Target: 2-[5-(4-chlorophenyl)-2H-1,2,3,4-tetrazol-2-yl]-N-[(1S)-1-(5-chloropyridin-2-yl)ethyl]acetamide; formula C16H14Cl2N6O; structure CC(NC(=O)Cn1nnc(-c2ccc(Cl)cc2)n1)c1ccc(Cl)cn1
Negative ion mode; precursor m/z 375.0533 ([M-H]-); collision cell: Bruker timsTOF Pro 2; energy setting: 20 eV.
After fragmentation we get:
102.0343	5	C7H4N-
135.9961	56	C7H3ClN-
138.0120	17	C7H5ClN-
145.0407	3	C8H5N2O-
151.0076	4	C7H4ClN2-
179.0128	21	C7H4ClN4-
181.0178	46	C8H6ClN2O-
193.0290	100	C8H6ClN4-
375.0530	30	C16H13Cl2N6O-
Collision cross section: 191.0
